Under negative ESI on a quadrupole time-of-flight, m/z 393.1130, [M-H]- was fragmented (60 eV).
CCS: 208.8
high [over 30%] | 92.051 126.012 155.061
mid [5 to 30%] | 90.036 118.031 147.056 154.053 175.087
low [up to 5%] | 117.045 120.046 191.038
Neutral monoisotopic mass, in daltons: 394.1197
Precursor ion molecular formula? C21H18ClN4O2-
Give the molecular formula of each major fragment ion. 155.061 C10H7N2-, 154.053 C10H6N2-, 118.031 C7H4NO-, 92.051 C6H6N-, 90.036 C6H4N-
Identify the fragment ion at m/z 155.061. C10H7N2-
Which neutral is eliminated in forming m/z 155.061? C11H11ClN2O2
Give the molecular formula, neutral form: C21H19ClN4O2
What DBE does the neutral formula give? 14
Which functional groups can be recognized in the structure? amide; benzene ring; pyrazole; aryl chloride
Structure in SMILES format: Cc1c(C(=O)Nc2ccc(C(=O)NC3CC3)cc2)cnn1-c1ccccc1Cl
